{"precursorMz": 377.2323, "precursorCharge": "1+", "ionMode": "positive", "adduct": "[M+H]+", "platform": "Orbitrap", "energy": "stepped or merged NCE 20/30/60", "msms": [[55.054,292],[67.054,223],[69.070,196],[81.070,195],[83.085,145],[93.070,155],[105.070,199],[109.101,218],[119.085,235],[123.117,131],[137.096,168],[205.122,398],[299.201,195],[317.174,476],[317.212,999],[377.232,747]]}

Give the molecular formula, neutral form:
C22H32O5
Structure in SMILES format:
C1CCC(C)(C)C2C(=O)C=C(C)C(CCC(=CC(=O)O)COC(C)=O)C12C
Proper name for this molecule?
16-Acetoxy-6-oxo-7,13-labdadien-15-oic acid
